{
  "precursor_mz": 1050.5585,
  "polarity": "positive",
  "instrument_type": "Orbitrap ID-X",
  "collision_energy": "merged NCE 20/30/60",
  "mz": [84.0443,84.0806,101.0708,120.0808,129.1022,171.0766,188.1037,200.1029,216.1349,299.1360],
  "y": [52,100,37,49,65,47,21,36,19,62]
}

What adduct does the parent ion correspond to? [M+H]+
Computed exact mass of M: 1049.5506
Predicted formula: C46H75N13O15
Write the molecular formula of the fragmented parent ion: C46H76N13O15+
What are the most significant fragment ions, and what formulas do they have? 216.1349 C9H18N3O3+; 188.1037 C7H14N3O3+; 171.0766 C7H11N2O3+; 129.1022 C6H13N2O+; 120.0808 C8H10N+; 84.0806 C5H10N+; 84.0443 C4H6NO+
Structural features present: carboxylic acid, amide, alcohol, primary amine, benzene ring
Annotation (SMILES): OC(C)C(NC(=O)C(CCCCN)NC(=O)C(CO)NC(=O)C(Cc1ccccc1)NC(=O)C(CCC(N)=O)NC(=O)C(C)NC(=O)CNC(C)=O)C(=O)NC(C)C(=O)NC(C)C(=O)NC(CCCCN)C(=O)O
